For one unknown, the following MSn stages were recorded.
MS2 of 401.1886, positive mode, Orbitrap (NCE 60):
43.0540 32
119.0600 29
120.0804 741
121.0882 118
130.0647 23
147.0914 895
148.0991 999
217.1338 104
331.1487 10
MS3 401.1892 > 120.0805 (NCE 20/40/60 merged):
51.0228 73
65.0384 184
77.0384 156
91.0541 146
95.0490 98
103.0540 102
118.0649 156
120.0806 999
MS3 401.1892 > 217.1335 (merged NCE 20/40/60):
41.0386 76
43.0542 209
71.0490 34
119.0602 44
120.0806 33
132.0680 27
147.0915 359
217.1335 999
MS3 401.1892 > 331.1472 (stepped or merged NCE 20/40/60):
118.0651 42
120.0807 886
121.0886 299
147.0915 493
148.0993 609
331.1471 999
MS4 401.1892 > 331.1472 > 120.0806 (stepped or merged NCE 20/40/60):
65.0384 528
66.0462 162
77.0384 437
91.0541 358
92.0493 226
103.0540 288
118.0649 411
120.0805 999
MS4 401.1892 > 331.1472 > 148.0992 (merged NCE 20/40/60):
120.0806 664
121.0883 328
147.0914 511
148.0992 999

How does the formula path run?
C22H29N2O3S+ -(C14H19NO3S)-> C8H10N+
C22H29N2O3S+ -(C9H12O2S)-> C13H17N2O+
C22H29N2O3S+ -(C4H6O)-> C18H23N2O2S+ -(C10H13NO2S)-> C8H10N+
C22H29N2O3S+ -(C4H6O)-> C18H23N2O2S+ -(C9H11O2S)-> C9H12N2+
adduct: [M+H]+
formula: C22H28N2O3S
smiles: Cc1cc(C)c(S(=O)(=O)Nc2ccc3c(c2)N(C(=O)C(C)C)CCC3)cc1C
